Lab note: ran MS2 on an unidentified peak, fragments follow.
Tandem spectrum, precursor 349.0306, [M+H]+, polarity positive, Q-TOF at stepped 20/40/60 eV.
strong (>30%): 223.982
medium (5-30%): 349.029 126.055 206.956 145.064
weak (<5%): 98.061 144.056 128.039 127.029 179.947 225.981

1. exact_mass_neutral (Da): 348.0222
2. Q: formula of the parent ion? C14H14BrN4O2+
3. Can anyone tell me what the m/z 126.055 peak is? C6H8NO2+
4. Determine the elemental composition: C14H13BrN4O2
5. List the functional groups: amide, lactam, pyridine, aryl bromide
6. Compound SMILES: CN1CCC(C(=O)Nc2ccc3cc(Br)cnc3n2)C1=O
